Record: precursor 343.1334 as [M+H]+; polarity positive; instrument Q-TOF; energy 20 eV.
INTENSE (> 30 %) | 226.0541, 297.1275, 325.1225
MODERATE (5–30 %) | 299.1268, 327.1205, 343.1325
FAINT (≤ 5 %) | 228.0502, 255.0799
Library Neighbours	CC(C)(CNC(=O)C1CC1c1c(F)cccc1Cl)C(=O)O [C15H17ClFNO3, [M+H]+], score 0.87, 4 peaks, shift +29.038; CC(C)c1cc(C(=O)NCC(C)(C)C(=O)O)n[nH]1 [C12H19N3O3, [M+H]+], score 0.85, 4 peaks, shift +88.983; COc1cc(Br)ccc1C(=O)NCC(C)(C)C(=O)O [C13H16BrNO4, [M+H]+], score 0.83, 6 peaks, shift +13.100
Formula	C15H22N2O5S
Neutral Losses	H2O (water) to 325.1225, CH2O2 (formic acid (or H2O + CO)) to 297.1275
Smiles	O=S(=O)(NC(C)C)c1ccc(C(=O)NCC(C)(C)C(=O)O)cc1
